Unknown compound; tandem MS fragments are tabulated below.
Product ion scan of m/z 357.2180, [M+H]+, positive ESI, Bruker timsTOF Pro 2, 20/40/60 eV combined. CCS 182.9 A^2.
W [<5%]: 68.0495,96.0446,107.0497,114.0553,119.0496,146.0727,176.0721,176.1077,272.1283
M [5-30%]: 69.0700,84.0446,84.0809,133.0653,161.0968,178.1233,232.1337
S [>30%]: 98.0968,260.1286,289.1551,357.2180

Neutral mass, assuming [M+H]+: 357.2180 - 1.0073 = 356.2107 Da.
Tolerance 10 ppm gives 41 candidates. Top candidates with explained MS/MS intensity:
C21H28N2O3 +2.1 ppm, 99%
C16H29ClN6O +4.5 ppm, 99%
C15H29N6O2P +4.9 ppm, 100%
C14H25FN8O2 +6.4 ppm, 99%
Rather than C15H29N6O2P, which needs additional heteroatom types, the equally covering C21H28N2O3 is selected (+2.1 ppm, RDBE 9).
Top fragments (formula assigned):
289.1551 C16H21N2O3+, loss of C5H8
260.1286 C15H18NO3+, loss of C6H11N
232.1337 C14H18NO2+, loss of C7H11NO
178.1233 C11H16NO+, loss of C10H13NO2
98.0968 C6H12N+, loss of C15H17NO3
Note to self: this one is O=C(C1CC(=O)N(C2CCCC2)C1)N1CCC(c2ccc(O)cc2)CC1, C21H28N2O3.
